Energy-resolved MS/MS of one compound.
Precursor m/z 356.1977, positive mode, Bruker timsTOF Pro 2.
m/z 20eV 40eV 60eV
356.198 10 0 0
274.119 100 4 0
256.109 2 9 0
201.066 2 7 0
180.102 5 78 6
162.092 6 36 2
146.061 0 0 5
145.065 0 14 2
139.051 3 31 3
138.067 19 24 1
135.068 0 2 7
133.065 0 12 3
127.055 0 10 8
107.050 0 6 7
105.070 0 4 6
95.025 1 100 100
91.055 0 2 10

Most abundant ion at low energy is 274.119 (C14H16N3O3+); at high energy it is 95.025 (C4H3N2O+).
ADDUCT	[M+H]+
FRAGMENTS	274.119 C14H16N3O3+, 180.102 C10H14NO2+, 162.092 C10H12NO+, 145.065 C10H9O+, 138.067 C6H8N3O+, 133.065 C9H9O+, 95.025 C4H3N2O+
FORMULA	C20H25N3O3
SMILES	C1(c2cccc(O)c2)CN(C(=O)c2ccn(C3CCCCC3)n2)CCO1
